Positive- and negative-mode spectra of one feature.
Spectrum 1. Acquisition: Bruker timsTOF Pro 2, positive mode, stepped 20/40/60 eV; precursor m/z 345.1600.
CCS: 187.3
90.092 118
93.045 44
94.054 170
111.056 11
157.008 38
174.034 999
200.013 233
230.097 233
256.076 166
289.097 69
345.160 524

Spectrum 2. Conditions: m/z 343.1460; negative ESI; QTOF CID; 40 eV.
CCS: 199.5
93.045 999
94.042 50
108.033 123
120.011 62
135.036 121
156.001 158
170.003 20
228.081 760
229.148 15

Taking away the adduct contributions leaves 344.1527 from 345.1600 as [M+H]+; 344.1533 from 343.1460 as [M-H]-.
Question: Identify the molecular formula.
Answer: C14H24N4O4S
Question: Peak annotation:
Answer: from the [M-H]- precursor, 228.081 C9H14N3O2S-; 156.001 C5H4N2O2S-; 120.011 C3H6NO2S-; 93.045 C5H5N2-
Question: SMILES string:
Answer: CCC(CO)NC(=O)Nc1ccc(S(=O)(=O)NC(C)(C)C)cn1
